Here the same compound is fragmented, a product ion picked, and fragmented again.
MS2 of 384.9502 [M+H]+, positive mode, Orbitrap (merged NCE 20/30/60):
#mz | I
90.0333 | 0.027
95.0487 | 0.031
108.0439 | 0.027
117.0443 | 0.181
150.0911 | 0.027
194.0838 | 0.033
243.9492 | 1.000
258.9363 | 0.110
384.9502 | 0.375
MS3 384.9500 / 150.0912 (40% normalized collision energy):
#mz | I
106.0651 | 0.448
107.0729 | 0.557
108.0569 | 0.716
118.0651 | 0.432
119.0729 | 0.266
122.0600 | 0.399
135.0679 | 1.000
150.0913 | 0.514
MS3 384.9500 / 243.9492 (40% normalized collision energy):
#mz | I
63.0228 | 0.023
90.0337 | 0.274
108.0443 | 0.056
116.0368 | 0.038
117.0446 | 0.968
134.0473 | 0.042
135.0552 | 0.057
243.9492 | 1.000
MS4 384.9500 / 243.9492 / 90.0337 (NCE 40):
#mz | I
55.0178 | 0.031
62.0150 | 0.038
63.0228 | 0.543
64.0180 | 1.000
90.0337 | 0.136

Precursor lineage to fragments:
C13H10IN2O2S+, minus C6H5O2S gives C7H5IN2+
FORMULA	C13H9IN2O2S
SMILES	O=S(=O)(c1ccccc1)n1c(I)cc2cccnc21
